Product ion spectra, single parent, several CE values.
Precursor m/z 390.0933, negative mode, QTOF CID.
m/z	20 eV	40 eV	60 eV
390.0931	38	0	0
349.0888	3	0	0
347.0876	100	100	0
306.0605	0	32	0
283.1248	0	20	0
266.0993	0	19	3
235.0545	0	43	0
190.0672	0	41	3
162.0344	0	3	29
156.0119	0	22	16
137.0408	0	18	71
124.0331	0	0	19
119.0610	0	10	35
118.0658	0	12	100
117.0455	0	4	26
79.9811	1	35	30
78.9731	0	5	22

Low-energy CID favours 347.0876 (C17H16FN2O3S-), whereas high-energy CID favours 118.0658 (C8H8N-).
adduct	[M-H]-
fragments	347.0876 C17H16FN2O3S-; 306.0605 C15H13FNO3S-; 283.1248 C17H16FN2O-; 266.0993 C17H13FNO-; 235.0545 C11H11N2O2S-; 190.0672 C11H9FNO-; 156.0119 C6H6NO2S-; 137.0408 C8H6FO-
formula	C18H18FN3O4S
smiles	CC12CC(NC(=O)N1Cc1ccc(S(N)(=O)=O)cc1)c1cc(F)ccc1O2
